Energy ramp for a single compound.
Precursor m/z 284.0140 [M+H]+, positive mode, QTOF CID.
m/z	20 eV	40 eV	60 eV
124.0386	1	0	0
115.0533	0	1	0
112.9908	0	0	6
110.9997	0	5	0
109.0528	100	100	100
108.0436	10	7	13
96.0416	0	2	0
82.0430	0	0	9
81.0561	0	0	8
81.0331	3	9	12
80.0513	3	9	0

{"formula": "C12H10ClNO3S", "smiles": "O=S(=O)(Nc1cccc(O)c1)c1ccc(Cl)cc1"}
